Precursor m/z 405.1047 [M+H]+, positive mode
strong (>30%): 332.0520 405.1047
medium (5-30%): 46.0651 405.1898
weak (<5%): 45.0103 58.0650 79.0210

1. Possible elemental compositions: C14H25FO8S2 (-0.2 ppm), C15H16ClF3N6O2 (-0.3 ppm), C12H16F4N4O7 (+4.7 ppm); 107 CHNOPSFCl formulas within 5 ppm
2. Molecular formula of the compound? C15H16ClF3N6O2
3. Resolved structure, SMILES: CN(C)C(=O)Cn1nc2n(c1=O)CCN(c1ncc(C(F)(F)F)cc1Cl)C2
4. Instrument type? Orbitrap ID-X
5. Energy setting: NCE 20
